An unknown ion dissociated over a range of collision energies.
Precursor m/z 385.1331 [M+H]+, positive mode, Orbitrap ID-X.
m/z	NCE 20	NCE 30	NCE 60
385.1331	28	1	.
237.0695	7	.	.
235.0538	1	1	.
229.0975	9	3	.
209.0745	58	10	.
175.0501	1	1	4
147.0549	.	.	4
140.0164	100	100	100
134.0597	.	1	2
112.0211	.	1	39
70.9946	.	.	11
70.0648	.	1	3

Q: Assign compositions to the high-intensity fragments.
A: 209.0745 C10H13N2OS+; 140.0164 C6H6NOS+; 112.0211 C5H6NS+
Q: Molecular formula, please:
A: C19H20N4O3S
Q: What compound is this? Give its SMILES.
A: COc1ccc(-c2noc(C3CCCN3C(=O)c3sc(C)nc3C)n2)cc1
Q: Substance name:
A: 5-[1-(2,4-DIMETHYL-1,3-THIAZOLE-5-CARBONYL)PYRROLIDIN-2-YL]-3-(4-METHOXYPHENYL)-1,2,4-OXADIAZOLE
